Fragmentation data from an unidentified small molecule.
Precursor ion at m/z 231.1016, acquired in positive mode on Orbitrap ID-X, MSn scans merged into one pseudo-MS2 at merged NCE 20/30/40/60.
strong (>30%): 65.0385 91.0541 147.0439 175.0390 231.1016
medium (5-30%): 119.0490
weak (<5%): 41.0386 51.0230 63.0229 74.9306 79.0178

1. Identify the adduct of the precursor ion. [M+H]+
2. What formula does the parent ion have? C14H15O3+
3. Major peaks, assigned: 175.0390 C10H7O3+, 91.0541 C7H7+, 65.0385 C5H5+
4. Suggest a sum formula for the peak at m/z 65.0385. C5H5+
5. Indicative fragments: 91.0541 = benzyl/tropylium
6. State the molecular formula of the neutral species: C14H14O3
7. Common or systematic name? Dihydroseselin
8. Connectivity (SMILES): CC1(C)CCc2c(ccc3ccc(=O)oc23)O1
